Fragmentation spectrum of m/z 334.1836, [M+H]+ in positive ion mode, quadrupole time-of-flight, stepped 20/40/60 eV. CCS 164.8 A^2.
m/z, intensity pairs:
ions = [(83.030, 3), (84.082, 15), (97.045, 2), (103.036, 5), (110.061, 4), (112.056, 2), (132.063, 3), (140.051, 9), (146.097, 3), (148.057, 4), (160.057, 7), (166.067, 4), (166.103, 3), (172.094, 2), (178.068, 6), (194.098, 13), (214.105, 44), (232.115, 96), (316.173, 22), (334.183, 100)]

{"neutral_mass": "333.1752", "precursor_ion": "C16H26F2NO4+", "fragments": "316.173 C16H24F2NO3+, 232.115 C11H16F2NO2+, 214.105 C11H14F2NO+, 194.098 C8H14F2NO2+, 84.082 C5H10N+", "neutral_losses": "H2O (water) to 316.173", "diagnostic_ions": "84.082 = tetrahydropyridinium (piperidine type)", "formula": "C16H25F2NO4", "rdbe": "4", "groups": "amide; alcohol; piperidine", "smiles": "O=C(N1CCC(OCC2CCOC2)CC1)C(F)(F)C1(O)CCC1"}
